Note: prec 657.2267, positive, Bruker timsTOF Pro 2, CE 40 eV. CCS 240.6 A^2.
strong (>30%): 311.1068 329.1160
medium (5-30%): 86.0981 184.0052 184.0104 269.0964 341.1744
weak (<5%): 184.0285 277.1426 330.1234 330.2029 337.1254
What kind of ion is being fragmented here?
[2M+H]+
Molecular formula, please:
C14H20N2O5S
So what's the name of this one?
3-[N-(2-methylpropyl)-1-(4-sulfamoylphenyl)formamido]propanoic acid
SMILES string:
CC(C)CN(CCC(=O)O)C(=O)c1ccc(S(N)(=O)=O)cc1
